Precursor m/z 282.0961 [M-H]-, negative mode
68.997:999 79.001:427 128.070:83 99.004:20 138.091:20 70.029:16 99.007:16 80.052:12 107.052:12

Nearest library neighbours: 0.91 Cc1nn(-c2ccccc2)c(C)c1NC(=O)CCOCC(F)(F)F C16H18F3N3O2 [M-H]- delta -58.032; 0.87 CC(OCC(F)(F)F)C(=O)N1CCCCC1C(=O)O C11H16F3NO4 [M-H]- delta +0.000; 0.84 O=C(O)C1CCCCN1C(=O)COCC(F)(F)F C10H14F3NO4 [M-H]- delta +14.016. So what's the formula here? C11H16F3NO4. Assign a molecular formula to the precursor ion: C11H15F3NO4-. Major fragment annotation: 128.070 C4H9F3N-, 79.001 C2HF2O-, 68.997 CF3-. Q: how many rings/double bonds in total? 3. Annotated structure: CC1(C(=O)O)CCN(C(=O)CCOCC(F)(F)F)C1. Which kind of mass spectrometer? Bruker timsTOF Pro 2. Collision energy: 60 eV. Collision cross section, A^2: 159.9.
